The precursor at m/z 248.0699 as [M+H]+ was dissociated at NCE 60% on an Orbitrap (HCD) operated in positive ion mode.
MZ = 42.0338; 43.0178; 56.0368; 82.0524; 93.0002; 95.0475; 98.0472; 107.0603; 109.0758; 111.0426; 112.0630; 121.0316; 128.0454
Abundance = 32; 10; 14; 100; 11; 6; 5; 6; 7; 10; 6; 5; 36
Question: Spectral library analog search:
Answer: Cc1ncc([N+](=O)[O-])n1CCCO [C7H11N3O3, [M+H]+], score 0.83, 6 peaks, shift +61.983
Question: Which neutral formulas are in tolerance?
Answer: C8H13N3O4S (-0.2 ppm), C6H7F2N7O2 (-1.2 ppm), C16H9NO2 (-2.9 ppm), C7H11FN5O2P (-3.3 ppm); 12 CHNOPSFCl formulas within 5 ppm
Question: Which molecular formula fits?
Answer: C8H13N3O4S
Question: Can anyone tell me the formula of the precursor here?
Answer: C8H14N3O4S+
Question: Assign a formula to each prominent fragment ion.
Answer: 128.0454 C4H6N3O2+; 121.0316 C4H9O2S+; 111.0426 C4H5N3O+; 109.0758 C6H9N2+; 107.0603 C6H7N2+; 95.0475 C4H5N3+; 93.0002 C2H5O2S+; 82.0524 C4H6N2+
Question: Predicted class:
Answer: Azoles / Imidazoles
Question: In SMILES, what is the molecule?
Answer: CCS(=O)(=O)CCn1c([N+](=O)[O-])cnc1C
Question: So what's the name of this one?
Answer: tinidazole
